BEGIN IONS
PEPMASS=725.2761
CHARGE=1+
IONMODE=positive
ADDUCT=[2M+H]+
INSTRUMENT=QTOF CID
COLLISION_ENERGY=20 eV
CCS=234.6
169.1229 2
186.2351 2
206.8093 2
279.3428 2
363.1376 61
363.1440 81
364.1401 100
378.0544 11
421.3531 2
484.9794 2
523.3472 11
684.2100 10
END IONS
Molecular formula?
C18H17F3N4O
Formula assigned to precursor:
C36H35F6N8O2+
